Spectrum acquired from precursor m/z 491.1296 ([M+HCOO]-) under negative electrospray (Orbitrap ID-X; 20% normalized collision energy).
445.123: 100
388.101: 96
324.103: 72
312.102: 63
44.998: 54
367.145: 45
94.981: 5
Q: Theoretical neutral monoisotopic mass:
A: 446.1312
Q: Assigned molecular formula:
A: C22H23FN2O5S
Q: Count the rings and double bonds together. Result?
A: 12
Q: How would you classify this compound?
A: Phenylpropanoids and polyketides > 2-arylbenzofuran flavonoids
Q: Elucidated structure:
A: CNC(=O)c1c(-c2ccc(F)cc2)oc2cc(N(CCO)S(C)(=O)=O)c(C3CC3)cc12
Q: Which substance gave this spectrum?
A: Nesbuvir
